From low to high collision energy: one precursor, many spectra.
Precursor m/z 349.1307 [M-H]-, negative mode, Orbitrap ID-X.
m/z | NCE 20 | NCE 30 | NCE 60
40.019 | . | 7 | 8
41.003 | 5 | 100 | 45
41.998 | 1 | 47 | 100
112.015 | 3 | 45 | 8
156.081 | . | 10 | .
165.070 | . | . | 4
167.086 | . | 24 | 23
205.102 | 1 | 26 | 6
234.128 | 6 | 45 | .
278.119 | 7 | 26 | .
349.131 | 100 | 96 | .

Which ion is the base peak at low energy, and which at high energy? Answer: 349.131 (C19H17N4O3-) and 41.998 (CNO-), respectively.
Formula	C19H18N4O3
Smiles	[nH]1nc(C(=O)NCCC(c2ccccc2)c2ccccc2)c(=O)[nH]c1=O
Name	N-(3,3-diphenylpropyl)-3,5-dioxo-2,3,4,5-tetrahydro-1,2,4-triazine-6-carboxamide
